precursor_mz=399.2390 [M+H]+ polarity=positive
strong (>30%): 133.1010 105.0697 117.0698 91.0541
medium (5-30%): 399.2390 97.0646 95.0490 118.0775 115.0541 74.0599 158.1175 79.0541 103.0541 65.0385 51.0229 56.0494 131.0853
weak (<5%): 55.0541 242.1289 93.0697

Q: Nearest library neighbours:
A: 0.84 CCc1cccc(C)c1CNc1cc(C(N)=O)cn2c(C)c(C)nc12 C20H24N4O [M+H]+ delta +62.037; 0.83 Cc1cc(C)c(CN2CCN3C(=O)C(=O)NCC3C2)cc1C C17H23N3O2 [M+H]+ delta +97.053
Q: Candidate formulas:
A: C22H30N4O3 (-0.2 ppm), C19H39FO3S2 (-1.9 ppm), C17H33F3N4OS (-2.5 ppm), C19H37ClF2N2S (-4.2 ppm); 30 CHNOPSFCl formulas within 5 ppm
Q: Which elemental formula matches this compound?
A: C22H30N4O3
Q: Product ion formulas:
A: 133.1010 C10H13+, 117.0698 C9H9+, 105.0697 C8H9+, 97.0646 C6H9O+, 91.0541 C7H7+
Q: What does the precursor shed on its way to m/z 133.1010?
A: C12H18N4O3
Q: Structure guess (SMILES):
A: CC(C)c1ccc(Cn2nccc2NC(=O)N2CCOC3(CCCOC3)C2)cc1
Q: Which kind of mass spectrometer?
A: Orbitrap ID-X, MSn scans merged into one pseudo-MS2
Q: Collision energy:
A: stepped or merged NCE 20/30/40/60
